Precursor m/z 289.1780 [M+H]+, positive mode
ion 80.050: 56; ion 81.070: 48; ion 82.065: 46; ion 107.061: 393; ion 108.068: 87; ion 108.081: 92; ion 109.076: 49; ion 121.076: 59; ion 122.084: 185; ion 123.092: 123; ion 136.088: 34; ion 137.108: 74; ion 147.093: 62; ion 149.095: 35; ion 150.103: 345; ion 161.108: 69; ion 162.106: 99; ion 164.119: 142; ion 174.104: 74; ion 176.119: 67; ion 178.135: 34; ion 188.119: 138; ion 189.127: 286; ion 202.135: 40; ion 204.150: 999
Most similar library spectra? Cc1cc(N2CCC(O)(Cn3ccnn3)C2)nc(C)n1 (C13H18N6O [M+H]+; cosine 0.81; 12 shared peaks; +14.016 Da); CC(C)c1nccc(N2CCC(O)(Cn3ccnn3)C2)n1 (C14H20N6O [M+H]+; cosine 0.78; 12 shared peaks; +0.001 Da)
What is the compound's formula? C14H20N6O
What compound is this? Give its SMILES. CCc1cc(N2CCC(O)(Cn3ccnn3)C2)nc(C)n1
Instrument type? Bruker timsTOF Pro 2
CE: 60 eV
CCS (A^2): 169.3
